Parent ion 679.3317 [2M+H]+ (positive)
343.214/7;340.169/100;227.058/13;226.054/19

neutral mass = 339.1617
formula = C16H25N3O3S
fragments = 340.169 C16H26N3O3S+, 226.054 C10H12NO3S+
groups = amide, secondary amine, sulfonamide, benzene ring, piperazine
smiles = CCS(=O)(=O)NCc1ccc(C(=O)N2CCNC(C)(C)C2)cc1
instrument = Bruker timsTOF Pro 2
collision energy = 40 eV
ccs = 255.2
